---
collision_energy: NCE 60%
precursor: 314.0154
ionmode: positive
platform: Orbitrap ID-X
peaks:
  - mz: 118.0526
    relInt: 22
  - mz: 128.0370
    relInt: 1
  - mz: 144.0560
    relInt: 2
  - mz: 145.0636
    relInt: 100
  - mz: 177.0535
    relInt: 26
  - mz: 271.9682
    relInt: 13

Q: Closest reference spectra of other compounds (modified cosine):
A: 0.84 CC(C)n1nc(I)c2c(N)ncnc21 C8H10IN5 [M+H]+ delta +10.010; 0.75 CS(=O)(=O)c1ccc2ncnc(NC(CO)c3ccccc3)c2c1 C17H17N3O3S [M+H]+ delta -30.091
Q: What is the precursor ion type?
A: [M+H]+
Q: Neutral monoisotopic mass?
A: 313.0076
Q: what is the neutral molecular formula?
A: C11H12IN3
Q: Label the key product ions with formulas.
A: 271.9682 C8H7IN3+, 145.0636 C8H7N3+
Q: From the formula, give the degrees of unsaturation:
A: 7
Q: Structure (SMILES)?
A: c12ccc(I)cc1c(NC(C)C)ncn2
